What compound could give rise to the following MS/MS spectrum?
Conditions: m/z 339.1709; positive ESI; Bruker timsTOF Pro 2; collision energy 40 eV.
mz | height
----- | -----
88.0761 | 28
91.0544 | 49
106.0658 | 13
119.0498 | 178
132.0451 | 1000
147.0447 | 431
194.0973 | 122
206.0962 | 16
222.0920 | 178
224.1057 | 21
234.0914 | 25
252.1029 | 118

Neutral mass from [M+H]+: 339.1709 - 1.0073 = 338.1636 Da.
How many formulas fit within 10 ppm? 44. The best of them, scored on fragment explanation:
C13H22N8OS -0.3 ppm, 84%
C20H22N2O3 +1.7 ppm, 99%
C15H23ClN6O +4.2 ppm, 83%
C14H23N6O2P +4.8 ppm, 94%
C13H19FN8O2 +6.3 ppm, 100%
Fragment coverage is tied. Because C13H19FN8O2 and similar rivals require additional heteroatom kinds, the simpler C20H22N2O3 is chosen (+1.7 ppm; RDBE 11).
Fragments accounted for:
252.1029 C16H14NO2+, loss of morpholine (C4H9NO)
222.0920 C15H12NO+, loss of C5H11NO2
194.0973 C14H12N+, loss of C6H11NO3
147.0447 C9H7O2+, loss of C11H16N2O
132.0451 C8H6NO+, loss of C12H17NO2
119.0498 C8H7O+, loss of C12H16N2O2
91.0544 C7H7+, loss of C13H16N2O3; benzyl/tropylium
Fragment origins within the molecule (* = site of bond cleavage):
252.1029 *Cc1ccccc1NC(=O)c1ccc2c(c1)COC2
147.0447 *C(=O)c1ccc2c(c1)COC2
132.0451 *Cc1ccccc1NC(*)=O
119.0498 *c1ccc2c(c1)COC2
It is N-{2-[(morpholin-4-yl)methyl]phenyl}-1,3-dihydro-2-benzofuran-5-carboxamide, C20H22N2O3; SMILES string O=C(Nc1ccccc1CN1CCOCC1)c1ccc2c(c1)COC2.
